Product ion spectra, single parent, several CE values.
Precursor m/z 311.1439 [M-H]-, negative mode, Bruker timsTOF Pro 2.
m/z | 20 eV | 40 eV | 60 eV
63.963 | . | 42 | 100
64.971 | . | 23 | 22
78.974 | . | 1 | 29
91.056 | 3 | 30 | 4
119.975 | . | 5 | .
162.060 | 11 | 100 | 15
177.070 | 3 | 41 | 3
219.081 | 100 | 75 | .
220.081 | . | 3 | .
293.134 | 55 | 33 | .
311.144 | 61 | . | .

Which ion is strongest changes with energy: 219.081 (C8H15N2O3S-) at the low end, 63.963 (O2S-) at the high end.
fragments: 293.134 C15H21N2O2S-; 219.081 C8H15N2O3S-; 177.070 C6H13N2O2S-; 162.060 C6H12NO2S-; 91.056 C7H7-; 78.974 HNO2S-; 64.971 HO2S-; 63.963 O2S-
formula: C15H24N2O3S
smiles: CC1CCCN(S(=O)(=O)NCC(O)Cc2ccccc2)C1
